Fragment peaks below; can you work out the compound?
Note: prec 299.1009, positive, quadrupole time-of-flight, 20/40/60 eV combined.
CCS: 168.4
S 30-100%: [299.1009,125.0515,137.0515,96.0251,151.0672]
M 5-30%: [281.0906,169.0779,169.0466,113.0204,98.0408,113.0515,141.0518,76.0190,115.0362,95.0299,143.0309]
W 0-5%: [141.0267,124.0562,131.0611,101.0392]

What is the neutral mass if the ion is [M+H]+? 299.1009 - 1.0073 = 298.0936 Da.
formula_candidates=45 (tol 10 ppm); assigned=C14H13F3N2O2; error=+2.4 ppm; rdbe=8
Can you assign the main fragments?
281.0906 C14H12F3N2O+, loss of water (H2O)
124.0562 C7H7FN+, loss of C7H7F2NO2
113.0515 C5H6FN2+, loss of C9H8F2O2
Answer: C14H13F3N2O2, OC(CNc1ccc(F)cn1)COc1ccc(F)c(F)c1
